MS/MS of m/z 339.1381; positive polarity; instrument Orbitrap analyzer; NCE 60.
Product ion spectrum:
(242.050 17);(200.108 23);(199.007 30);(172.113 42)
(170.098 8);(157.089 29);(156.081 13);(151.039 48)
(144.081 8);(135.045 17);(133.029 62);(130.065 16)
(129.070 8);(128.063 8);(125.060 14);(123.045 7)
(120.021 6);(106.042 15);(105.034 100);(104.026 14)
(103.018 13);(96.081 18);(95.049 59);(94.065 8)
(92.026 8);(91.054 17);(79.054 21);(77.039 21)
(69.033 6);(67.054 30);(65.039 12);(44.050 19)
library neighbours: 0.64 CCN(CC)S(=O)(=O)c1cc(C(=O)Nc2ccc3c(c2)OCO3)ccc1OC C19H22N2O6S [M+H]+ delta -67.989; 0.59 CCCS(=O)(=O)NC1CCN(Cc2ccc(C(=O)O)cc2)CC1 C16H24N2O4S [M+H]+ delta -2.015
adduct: [M+H]+
formula: C16H22N2O4S
diagnostic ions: 105.034 = benzoyl, 77.039 = phenyl
smiles: C=C1CCN(C(=O)c2ccc(OC)c(S(=O)(=O)N(C)C)c2)CC1
